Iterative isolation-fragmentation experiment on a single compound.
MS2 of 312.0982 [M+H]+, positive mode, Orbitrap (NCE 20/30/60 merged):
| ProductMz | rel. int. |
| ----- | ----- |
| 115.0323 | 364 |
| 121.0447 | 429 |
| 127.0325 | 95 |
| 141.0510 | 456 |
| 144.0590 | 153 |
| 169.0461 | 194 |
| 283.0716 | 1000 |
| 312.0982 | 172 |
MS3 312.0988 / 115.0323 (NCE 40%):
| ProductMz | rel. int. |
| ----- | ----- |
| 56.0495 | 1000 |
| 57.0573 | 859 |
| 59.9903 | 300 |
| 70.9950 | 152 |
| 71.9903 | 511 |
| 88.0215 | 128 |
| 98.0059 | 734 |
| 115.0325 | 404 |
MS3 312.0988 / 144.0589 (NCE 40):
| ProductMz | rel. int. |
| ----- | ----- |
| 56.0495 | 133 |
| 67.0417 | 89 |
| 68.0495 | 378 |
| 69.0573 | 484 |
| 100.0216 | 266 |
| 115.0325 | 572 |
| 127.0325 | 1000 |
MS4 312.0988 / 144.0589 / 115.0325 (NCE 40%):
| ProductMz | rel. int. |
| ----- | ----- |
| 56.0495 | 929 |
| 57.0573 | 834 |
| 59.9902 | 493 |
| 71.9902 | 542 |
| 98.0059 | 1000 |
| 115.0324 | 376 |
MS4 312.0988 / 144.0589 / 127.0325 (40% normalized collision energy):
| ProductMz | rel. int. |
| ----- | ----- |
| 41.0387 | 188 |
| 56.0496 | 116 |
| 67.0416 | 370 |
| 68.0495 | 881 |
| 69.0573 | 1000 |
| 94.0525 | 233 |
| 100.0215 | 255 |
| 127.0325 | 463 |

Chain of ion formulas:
C14H16F2N3OS+, minus C10H9F2NO gives C4H7N2S+
C14H16F2N3OS+, minus C9H6F2O gives C5H10N3S+, minus CH3N gives C4H7N2S+
C14H16F2N3OS+, minus C9H6F2O gives C5H10N3S+, minus H3N gives C5H7N2S+
Q: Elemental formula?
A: C14H15F2N3OS
Q: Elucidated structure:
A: NCCc1c[nH]c(=S)n1C1COc2c(F)cc(F)cc2C1
Q: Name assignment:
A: Etamicastat
